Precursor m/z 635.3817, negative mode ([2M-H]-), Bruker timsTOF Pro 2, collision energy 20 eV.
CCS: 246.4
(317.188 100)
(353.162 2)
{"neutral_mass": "318.1943", "formula": "C18H26N2O3", "fragments": "317.188 C18H25N2O3-"}
